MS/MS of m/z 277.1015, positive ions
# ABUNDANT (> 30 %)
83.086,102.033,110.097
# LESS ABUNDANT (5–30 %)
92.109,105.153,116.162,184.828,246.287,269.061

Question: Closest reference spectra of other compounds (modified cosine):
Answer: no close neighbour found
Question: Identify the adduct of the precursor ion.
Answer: [M+H-NH3]+
Question: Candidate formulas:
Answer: C12H13F2N7 (+2.5 ppm), C14H19N3O2S (+3.3 ppm), C6H15F4N7O2 (-5.3 ppm), C7H19F3N5O2P (-7.1 ppm); 29 CHNOPSFCl formulas within 10 ppm
Question: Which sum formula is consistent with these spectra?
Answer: C14H19N3O2S
Question: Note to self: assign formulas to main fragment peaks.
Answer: 110.097 C7H12N+, 102.033 C7H4N+, 83.086 C6H11+
Question: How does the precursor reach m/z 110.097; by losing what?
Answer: C7H5NO2S
Question: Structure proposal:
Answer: CC(N)C1CCCN(S(=O)(=O)c2cccc(C#N)c2)C1
Question: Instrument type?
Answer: Bruker timsTOF Pro 2
Question: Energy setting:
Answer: 20/40/60 eV combined
Question: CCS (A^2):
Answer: 162.3
